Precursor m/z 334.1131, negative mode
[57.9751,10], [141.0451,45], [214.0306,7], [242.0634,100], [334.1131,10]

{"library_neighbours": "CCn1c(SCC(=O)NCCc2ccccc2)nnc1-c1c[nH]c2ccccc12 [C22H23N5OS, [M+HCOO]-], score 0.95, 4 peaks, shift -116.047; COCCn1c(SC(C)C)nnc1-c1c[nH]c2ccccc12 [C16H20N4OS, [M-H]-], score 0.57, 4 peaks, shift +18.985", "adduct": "[M-H]-", "neutral_mass": "335.1205", "formula": "C18H17N5S", "precursor_ion": "C18H16N5S-", "fragments": "242.0634 C12H10N4S-", "smiles": "CCn1c(SCc2cccnc2)nnc1-c1c[nH]c2ccccc12", "instrument": "Orbitrap ID-X", "collision_energy": "stepped or merged NCE 15/20/60"}
